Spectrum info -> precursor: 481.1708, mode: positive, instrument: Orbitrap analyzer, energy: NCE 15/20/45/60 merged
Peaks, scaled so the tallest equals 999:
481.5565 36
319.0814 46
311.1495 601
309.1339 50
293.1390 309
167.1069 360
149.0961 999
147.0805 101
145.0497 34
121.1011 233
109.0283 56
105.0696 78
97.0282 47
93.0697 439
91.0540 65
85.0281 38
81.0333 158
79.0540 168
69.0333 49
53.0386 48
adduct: [M+H-H2O]+
neutral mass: 498.1737
formula: C23H30O12
fragments: 311.1495 C16H23O6+; 293.1390 C16H21O5+; 167.1069 C10H15O2+; 149.0961 C10H13O+; 121.1011 C9H13+; 93.0697 C7H9+; 81.0333 C5H5O+; 79.0540 C6H7+
class: Hydrolyzable tannins
np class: Shikimates and Phenylpropanoids / Phenolic acids (C6-C1)
groups: carboxylic acid; ester; phenol; alcohol; glycoside; benzene ring
smiles: CC(C)(O)C1CC=C(C(=O)OCC2OC(Oc3cc(C(=O)O)cc(O)c3O)C(O)C(O)C2O)CC1
name: cypellocarpin A
main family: Myrtaceae
